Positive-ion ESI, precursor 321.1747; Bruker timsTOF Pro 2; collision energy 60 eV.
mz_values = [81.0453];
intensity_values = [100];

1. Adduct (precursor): [M+H]+
2. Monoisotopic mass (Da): 320.1671
3. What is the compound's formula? C16H24N4OS
4. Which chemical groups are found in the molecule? tertiary amine; morpholine; pyrazole; thiazole
5. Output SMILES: Cc1csc(C2CN(Cc3cnn(C(C)(C)C)c3)CCO2)n1
6. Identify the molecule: 4-[(1-tert-butyl-1H-pyrazol-4-yl)methyl]-2-(4-methyl-1,3-thiazol-2-yl)morpholine
